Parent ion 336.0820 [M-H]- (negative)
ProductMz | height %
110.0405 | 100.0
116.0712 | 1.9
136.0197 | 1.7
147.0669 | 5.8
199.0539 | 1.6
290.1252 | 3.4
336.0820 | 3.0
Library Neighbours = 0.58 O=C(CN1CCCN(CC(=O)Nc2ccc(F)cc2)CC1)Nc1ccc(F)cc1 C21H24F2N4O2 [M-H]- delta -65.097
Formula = C15H16FN3O3S
Smiles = CN(C)S(=O)(=O)c1cccc(NC(=O)Cc2ccc(F)cn2)c1
Instrument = Orbitrap ID-X
Collision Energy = 30% (normalized)
